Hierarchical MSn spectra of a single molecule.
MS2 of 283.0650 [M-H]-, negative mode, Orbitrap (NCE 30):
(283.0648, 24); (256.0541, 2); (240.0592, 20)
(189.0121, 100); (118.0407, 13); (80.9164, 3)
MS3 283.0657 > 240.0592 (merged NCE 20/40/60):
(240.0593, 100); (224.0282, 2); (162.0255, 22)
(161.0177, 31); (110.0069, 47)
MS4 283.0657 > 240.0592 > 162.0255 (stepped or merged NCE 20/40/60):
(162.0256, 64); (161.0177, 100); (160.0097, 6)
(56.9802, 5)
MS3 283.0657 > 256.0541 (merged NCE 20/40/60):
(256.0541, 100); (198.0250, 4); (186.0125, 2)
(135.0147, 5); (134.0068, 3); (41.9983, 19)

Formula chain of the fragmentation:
C14H11N4OS- -(CHNO)-> C13H10N3S- -(C5H4N)-> C8H6N2S-
C14H11N4OS- -(CHN)-> C13H10N3OS-
formula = C14H12N4OS
class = Benzodiazines
smiles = Cc1ccc2[nH]c(N)nc(=O)c2c1Sc1ccncc1
name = Nolatrexed
